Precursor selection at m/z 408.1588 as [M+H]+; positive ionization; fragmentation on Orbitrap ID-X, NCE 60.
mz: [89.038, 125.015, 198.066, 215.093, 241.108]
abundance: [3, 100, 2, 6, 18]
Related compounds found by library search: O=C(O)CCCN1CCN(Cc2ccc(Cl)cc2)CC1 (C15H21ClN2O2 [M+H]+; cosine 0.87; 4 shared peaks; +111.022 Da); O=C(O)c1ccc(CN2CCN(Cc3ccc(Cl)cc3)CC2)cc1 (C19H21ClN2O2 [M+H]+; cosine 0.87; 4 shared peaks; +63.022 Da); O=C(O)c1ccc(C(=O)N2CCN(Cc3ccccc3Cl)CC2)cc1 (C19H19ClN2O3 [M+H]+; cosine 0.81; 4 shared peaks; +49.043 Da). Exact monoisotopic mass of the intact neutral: 407.1513. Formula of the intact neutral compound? C22H22ClN5O. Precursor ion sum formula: C22H23ClN5O+. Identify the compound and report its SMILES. Cc1cc(C)c2c(n1)oc1c(N3CCN(Cc4ccc(Cl)cc4)CC3)ncnc12. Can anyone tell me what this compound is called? 4-[4-(4-chlorobenzyl)-1-piperazinyl]-7,9-dimethylpyrido[3',2':4,5]furo[3,2-d]pyrimidine.
